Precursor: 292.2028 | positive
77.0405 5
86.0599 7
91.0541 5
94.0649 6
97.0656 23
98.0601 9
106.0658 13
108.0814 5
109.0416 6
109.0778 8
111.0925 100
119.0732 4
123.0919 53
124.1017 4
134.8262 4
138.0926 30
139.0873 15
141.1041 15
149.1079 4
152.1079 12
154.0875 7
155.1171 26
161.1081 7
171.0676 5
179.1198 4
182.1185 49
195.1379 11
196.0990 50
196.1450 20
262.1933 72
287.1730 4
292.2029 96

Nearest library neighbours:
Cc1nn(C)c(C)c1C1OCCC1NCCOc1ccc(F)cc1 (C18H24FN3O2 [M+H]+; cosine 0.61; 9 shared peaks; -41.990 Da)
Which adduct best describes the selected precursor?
[M+H]+
Enter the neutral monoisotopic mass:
291.1947
Which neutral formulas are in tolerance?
C13H26FN3O3 (-1.0 ppm), C14H30NO3P (-2.8 ppm), C16H25N3O2 (+2.9 ppm), C9H22FN9O (+8.2 ppm); 9 CHNOPSFCl formulas within 10 ppm
Formula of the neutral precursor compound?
C16H25N3O2
Suggested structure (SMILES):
Cc1nn(C)c(C)c1C1OCCC1NCC1=CCCOC1
Instrument:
Bruker timsTOF Pro 2
CE:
stepped 20/40/60 eV
CCS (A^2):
190.9
